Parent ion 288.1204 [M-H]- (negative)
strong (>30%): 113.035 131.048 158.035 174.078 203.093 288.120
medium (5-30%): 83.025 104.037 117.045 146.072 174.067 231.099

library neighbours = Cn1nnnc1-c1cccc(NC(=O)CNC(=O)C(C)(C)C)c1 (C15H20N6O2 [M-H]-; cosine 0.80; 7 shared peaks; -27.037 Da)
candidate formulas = C9H21F2N3O3S (+1.8 ppm), C12H15N7O2 (-3.6 ppm), C14H18F3NO2 (-4.5 ppm); 14 CHNOPSFCl formulas within 5 ppm
formula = C12H15N7O2
rdbe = 9
name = 2-amino-N-({[3-(1-methyl-1H-1,2,3,4-tetrazol-5-yl)phenyl]carbamoyl}methyl)acetamide
smiles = Cn1nnnc1-c1cccc(NC(=O)CNC(=O)CN)c1
instrument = Orbitrap ID-X
collision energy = NCE 20/30/60 merged
